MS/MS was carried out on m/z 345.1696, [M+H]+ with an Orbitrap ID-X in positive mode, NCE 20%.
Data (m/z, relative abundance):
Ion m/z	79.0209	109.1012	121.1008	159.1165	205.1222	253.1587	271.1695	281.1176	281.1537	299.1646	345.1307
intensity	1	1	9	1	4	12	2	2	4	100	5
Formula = C20H24O5
Class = Organoheterocyclic compounds > Lactones > Delta valerolactones
Np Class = Terpenoids; Diterpenoids
Groups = lactone, furan
Name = Isochiliolide lactone
Smiles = CC1CCC2(C)C3(C)CCC2(OC3=O)C12CC(c1ccoc1)OC2=O
Main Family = Asteraceae
